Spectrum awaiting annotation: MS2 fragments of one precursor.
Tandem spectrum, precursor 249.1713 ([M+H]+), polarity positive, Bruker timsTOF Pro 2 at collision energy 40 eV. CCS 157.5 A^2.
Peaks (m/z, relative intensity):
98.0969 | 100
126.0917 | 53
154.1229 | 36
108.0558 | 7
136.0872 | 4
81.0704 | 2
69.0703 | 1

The [M+H]+ assignment implies a neutral mass of 249.1713 - 1.0073 = 248.1640 Da.
Candidates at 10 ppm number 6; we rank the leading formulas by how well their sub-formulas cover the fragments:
C13H20N4O +1.3 ppm, 100%
C11H25N2O2P -5.4 ppm, 100%
C10H21FN4O2 -3.3 ppm, 95%
Tie-break: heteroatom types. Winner C13H20N4O (+1.3 ppm, RDBE 6); runner-up C11H25N2O2P needs more element kinds.
What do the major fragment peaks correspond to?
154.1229 C9H16NO+, loss of C4H5N3
136.0872 C7H10N3+, loss of C6H11NO
126.0917 C7H12NO+, loss of C6H9N3
108.0558 C5H6N3+, loss of C8H15NO
98.0969 C6H12N+, loss of C7H9N3O
Structure: C1(=O)CCCCCN1CCCNc1cnccn1 (C13H20N4O).
